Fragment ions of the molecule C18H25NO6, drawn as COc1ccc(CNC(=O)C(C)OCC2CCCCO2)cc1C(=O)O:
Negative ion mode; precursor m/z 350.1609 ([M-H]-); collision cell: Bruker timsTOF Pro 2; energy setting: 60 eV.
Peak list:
m/z (Th);I;label
119.0506;100;C8H7O-
88.0412;64;C3H6NO2-
115.0763;60;C6H11O2-
85.0657;45;C5H9O-
77.0398;22;C6H5-
186.1131;22;C9H16NO3-
70.0305;19;C3H4NO-
83.0504;19;C5H7O-
112.0760;13;C6H10NO-
114.0913;8;C6H12NO-
107.0516;7;C7H7O-
120.0461;5;C7H6NO-
105.0345;5;C7H5O-
104.0513;4;C7H6N-
80.0510;4;C5H6N-
97.0688;4;
160.0775;4;C10H10NO-
107.0601;3;
148.0542;3;C9H8O2-
102.0354;3;C7H4N-
CCS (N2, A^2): 184.8
